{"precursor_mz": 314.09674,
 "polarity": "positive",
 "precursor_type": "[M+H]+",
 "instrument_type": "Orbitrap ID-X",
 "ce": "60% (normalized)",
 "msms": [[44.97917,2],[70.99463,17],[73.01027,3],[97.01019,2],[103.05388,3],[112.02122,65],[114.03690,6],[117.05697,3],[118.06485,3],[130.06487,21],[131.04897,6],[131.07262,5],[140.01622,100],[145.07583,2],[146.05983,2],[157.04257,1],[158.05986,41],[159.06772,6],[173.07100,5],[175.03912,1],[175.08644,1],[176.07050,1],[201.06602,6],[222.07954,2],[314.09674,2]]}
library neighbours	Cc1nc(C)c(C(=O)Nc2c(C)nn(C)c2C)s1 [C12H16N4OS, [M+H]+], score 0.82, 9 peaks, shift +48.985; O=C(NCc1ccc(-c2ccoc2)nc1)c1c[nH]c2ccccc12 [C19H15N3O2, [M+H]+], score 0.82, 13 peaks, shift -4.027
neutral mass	313.0885
candidate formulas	C16H12F5N (+1.5 ppm), C8H17ClFN7OS (+2.2 ppm), C16H15N3O2S (+3.1 ppm), C12H15N3O7 (-4.9 ppm); 25 CHNOPSFCl formulas within 5 ppm
formula	C16H15N3O2S
fragments	201.06602 C11H9N2O2+; 173.07100 C10H9N2O+; 159.06772 C10H9NO+; 158.05986 C10H8NO+; 140.01622 C6H6NOS+; 130.06487 C9H8N+; 114.03690 C5H8NS+; 112.02122 C5H6NS+
rdbe	11
smiles	o1cccc1-c1ccc(CNC(=O)c2sc(C)nc2C)cn1
